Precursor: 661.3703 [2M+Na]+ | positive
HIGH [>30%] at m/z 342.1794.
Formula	C17H25N3O3
Fragments	342.1794 C17H25N3NaO3+
Instrument	Bruker timsTOF Pro 2
Collision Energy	20/40/60 eV combined
Ccs	252.1
